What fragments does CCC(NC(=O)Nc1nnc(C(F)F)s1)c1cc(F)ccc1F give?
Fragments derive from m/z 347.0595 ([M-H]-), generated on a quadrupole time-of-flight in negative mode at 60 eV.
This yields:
57.976  52
72.988  977
74.972  655
81.976  490
108.981  162
129.988  999 C3HFN3S-
149.995  601 C3H2F2N3S-
CCS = 177.4
